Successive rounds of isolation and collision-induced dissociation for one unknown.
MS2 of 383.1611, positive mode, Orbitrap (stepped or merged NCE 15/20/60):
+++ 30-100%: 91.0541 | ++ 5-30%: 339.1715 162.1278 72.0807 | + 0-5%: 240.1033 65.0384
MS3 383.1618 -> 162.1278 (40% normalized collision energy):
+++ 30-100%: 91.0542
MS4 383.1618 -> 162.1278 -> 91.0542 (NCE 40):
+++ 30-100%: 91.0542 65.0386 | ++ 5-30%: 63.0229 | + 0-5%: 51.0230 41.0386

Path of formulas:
C18H24FN2O6+ -(C7H8FNO6)-> C11H16N+ -(C4H9N)-> C7H7+
ADDUCT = [M+H]+
FORMULA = C18H23FN2O6
SMILES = CC(C)C(NC(=O)OCc1ccccc1)C(=O)NC(CC(=O)O)C(=O)CF
